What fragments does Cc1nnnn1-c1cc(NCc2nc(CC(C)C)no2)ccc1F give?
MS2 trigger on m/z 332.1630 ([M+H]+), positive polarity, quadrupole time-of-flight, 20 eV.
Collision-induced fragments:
178.0783	100
158.0721	38
289.1460	16
332.1631	13
176.0628	11
160.0879	11
125.0719	9
165.0702	6
131.0609	5
201.0775	5
99.0925	5
69.0087	3
127.0882	2
150.0593	2
Collision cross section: 182.0
